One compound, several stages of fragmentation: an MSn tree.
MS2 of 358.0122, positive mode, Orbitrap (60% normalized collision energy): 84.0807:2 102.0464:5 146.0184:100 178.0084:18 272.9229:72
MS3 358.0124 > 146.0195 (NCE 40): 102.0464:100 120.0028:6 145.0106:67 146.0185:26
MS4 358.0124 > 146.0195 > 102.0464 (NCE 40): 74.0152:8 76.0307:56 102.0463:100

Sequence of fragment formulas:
C14H17INS+ -(C5H11IN)-> C9H6S+ -(CS)-> C8H6+
Precursor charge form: [M+H]+. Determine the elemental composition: C14H16INS. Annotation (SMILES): Ic1ccc2scc(CN3CCCCC3)c2c1.
